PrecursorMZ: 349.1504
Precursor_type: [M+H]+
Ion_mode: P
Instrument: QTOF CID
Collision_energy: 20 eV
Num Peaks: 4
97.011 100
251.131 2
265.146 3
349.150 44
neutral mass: 348.1420
candidate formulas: C14H28ClF2O3P (-0.4 ppm), C17H21FN4OS (+3.2 ppm), C9H25FN6O3S2 (+5.1 ppm); 68 CHNOPSFCl formulas within 10 ppm
formula: C17H21FN4OS
fragments: 265.146 C13H18FN4O+
smiles: Cc1ncc(C(=O)NCC2CC(F)CN2Cc2cccs2)c(C)n1
